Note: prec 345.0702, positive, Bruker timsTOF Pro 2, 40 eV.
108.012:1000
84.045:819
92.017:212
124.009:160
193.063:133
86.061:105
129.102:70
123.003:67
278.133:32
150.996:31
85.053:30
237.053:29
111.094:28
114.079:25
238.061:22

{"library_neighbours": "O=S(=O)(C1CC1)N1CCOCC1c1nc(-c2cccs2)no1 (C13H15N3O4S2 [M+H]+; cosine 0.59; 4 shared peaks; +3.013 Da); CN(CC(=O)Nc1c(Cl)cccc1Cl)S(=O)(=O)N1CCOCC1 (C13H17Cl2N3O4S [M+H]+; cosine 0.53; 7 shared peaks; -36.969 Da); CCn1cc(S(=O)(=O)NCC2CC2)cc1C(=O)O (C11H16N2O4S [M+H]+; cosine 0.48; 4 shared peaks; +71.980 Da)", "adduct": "[M+H]+", "formula": "C12H16N4O4S2", "name": "N,N-dimethyl-3-[3-(thiophen-2-yl)-1,2,4-oxadiazol-5-yl]morpholine-4-sulfonamide", "smiles": "C1(c2nc(-c3cccs3)no2)COCCN1S(=O)(=O)N(C)C"}
